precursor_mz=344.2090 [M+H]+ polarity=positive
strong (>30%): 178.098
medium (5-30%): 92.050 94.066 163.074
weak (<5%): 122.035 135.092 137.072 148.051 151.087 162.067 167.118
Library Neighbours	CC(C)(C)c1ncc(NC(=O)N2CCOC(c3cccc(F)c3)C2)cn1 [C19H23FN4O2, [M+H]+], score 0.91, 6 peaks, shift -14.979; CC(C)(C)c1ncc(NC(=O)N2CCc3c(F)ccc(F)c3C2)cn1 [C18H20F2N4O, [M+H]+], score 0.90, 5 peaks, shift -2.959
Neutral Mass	343.2008
Candidate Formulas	C18H25N5O2 (+2.6 ppm), C13H31FN3O4P (-5.5 ppm), C14H31ClFN3O3 (-6.0 ppm), C23H25N3 (-9.1 ppm); 28 CHNOPSFCl formulas within 10 ppm
Formula	C18H25N5O2
Fragments	178.098 C9H12N3O+; 94.066 C6H8N+; 92.050 C6H6N+
Rdbe	9
Groups	methoxy, urea, pyridine, pyrimidine
Smiles	COCCN(Cc1cccnc1)C(=O)Nc1cnc(C(C)(C)C)nc1
Instrument	Bruker timsTOF Pro 2
Collision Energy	40 eV
Ccs	192.0
